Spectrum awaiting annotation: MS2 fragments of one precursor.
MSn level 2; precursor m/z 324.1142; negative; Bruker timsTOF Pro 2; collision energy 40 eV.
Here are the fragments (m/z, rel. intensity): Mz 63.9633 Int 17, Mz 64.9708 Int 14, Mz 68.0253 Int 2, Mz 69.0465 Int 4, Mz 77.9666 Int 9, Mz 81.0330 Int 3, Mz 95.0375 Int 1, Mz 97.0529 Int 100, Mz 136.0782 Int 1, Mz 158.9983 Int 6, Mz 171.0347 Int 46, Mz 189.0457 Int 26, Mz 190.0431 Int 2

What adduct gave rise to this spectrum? [M-H]-. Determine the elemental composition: C13H19N5O3S. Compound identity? N-[(4-ethyl-4H-1,2,4-triazol-3-yl)methyl]-2-(furan-2-yl)pyrrolidine-1-sulfonamide. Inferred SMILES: CCn1cnnc1CNS(=O)(=O)N1CCCC1c1ccco1.
